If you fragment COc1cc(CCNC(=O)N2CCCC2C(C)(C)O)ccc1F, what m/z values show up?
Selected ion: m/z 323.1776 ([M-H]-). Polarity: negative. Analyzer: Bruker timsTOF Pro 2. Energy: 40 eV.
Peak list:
strong (>30%): 124.033
medium (5-30%): 139.055 112.076 139.059
weak (<5%): 128.110 84.045
CCS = 176.4
